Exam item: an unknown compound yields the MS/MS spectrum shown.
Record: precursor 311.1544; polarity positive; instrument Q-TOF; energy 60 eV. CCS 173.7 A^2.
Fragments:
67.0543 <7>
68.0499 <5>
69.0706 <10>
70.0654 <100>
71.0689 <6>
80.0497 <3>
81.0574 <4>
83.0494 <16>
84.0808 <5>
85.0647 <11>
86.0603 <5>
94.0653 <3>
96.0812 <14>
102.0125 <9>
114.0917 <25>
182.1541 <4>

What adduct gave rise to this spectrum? [M+H]+. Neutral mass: 310.1463. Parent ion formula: C14H23N4O2S+. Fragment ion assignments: 114.0917 C6H12NO+, 96.0812 C6H10N+, 85.0647 C5H9O+, 83.0494 C5H7O+, 70.0654 C4H8N+. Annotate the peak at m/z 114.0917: C6H12NO+. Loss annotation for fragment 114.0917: C8H11N3OS. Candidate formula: C14H22N4O2S. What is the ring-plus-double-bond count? 6. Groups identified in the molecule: amide, tertiary amine. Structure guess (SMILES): O=C(CN(CC1CCCO1)C1CCCC1)Nc1nncs1. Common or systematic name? 2-{cyclopentyl[(oxolan-2-yl)methyl]amino}-N-(1,3,4-thiadiazol-2-yl)acetamide.
